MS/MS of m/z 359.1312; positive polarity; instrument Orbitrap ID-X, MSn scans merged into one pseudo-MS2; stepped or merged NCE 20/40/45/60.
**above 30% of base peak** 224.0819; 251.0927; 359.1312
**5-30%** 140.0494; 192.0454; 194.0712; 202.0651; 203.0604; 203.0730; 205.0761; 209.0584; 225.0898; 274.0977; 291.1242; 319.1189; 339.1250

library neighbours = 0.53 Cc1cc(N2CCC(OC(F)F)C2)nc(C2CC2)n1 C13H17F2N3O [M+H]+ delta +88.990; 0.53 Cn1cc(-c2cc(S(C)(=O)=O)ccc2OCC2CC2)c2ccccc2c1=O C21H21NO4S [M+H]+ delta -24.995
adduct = [M+H]+
neutral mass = 358.1241
formula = C18H16F2N4O2
smiles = Cn1c(=O)[nH]c2ncc(-c3cccc(C(=O)NC4(C(F)F)CC4)c3)cc21
